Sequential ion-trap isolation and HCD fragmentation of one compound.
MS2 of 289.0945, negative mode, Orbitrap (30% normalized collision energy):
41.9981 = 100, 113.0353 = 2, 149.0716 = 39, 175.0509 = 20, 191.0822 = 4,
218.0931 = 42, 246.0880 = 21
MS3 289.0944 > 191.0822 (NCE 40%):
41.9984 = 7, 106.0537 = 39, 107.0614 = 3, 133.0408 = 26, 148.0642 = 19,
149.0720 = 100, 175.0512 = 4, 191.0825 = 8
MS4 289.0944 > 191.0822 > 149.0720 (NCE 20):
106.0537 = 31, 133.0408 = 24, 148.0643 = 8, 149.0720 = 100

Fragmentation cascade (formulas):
C13H13N4O4- -(C3H2N2O2)-> C10H11N2O2- -(C2H2O)-> C8H9N2O-
Name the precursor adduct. [M-H]-. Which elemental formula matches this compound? C13H14N4O4. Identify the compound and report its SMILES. CC(=O)Nc1ccc(NC(=O)CN2CC(=O)NC2=O)cc1.
